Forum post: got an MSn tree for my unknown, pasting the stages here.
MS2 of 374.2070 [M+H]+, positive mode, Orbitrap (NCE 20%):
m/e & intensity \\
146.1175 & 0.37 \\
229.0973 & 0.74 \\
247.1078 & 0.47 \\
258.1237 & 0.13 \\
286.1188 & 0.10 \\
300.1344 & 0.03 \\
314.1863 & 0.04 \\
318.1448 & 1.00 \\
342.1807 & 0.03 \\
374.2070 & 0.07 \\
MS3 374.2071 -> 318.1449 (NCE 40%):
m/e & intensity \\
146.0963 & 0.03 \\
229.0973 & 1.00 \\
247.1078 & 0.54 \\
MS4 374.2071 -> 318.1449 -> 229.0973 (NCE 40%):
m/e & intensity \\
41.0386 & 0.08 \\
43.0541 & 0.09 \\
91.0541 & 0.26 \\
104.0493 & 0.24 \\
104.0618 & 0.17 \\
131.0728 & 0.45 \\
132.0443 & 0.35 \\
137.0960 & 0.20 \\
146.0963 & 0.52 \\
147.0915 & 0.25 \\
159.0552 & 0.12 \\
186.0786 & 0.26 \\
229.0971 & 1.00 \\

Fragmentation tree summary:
C20H28N3O4+ -(C4H8)-> C16H20N3O4+ -(C3H7NO2)-> C13H13N2O2+
1. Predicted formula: C20H27N3O4
2. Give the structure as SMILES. CCC(C)N(CC(=O)OC)C(=O)c1nn(-c2ccc(C(C)C)cc2)cc1O
